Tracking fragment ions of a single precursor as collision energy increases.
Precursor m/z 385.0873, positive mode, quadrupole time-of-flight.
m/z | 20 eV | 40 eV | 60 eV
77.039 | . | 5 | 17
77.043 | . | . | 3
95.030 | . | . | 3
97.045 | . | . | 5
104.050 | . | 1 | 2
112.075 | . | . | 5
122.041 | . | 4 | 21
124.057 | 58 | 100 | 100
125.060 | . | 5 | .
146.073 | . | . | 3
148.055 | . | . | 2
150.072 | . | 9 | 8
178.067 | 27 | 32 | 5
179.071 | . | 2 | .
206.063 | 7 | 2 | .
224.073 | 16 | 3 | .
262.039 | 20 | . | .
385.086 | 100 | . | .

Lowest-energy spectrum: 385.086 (C16H18FN2O6S+) on top. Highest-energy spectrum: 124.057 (C7H7FN+) on top.
Q: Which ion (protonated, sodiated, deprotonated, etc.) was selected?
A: [M+H]+
Q: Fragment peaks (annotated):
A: 262.039 C9H12NO6S+, 178.067 C10H9FNO+, 124.057 C7H7FN+, 122.041 C7H5FN+, 77.039 C6H5+
Q: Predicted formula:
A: C16H17FN2O6S
Q: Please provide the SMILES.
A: O=C(O)C1CS(=O)(=O)CCN1C(=O)C1CC(=O)N(c2ccccc2F)C1
